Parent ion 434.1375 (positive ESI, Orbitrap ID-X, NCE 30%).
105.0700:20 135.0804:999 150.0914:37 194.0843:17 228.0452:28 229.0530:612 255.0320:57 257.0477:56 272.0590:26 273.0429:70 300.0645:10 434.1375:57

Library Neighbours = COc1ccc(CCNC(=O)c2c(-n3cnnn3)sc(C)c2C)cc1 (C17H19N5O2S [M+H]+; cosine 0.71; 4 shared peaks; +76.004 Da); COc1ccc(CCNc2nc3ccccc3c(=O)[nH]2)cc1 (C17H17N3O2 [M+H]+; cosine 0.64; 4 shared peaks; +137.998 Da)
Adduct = [M+H]+
Formula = C23H20ClN5O2
Precursor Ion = C23H21ClN5O2+
Fragments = 150.0914 C9H12NO+; 135.0804 C9H11O+
Smiles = COc1ccc(C(C)NC(=O)c2nnn(-c3ccc(Cl)cc3)c2-c2cccnc2)cc1
Name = 1-(4-chlorophenyl)-N-[1-(4-methoxyphenyl)ethyl]-5-(pyridin-3-yl)-1H-1,2,3-triazole-4-carboxamide
